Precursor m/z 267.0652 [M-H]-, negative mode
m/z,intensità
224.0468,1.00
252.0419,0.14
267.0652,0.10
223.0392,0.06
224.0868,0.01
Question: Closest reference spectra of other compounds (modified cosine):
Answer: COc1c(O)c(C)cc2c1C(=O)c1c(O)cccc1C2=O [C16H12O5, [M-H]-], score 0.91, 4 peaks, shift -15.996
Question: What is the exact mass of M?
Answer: 268.0736
Question: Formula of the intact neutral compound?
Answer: C16H12O4
Question: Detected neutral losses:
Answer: CH3 (a methyl radical) to 252.0419
Question: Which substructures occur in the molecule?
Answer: ketone; phenol; methoxy; benzene ring
Question: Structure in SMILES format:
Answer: COc1c(C)c(O)cc2c1C(=O)c1ccccc1C2=O
Question: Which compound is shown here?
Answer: Rubiadin 1-methyl ether
Question: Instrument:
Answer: Orbitrap ID-X
Question: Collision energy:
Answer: NCE 45
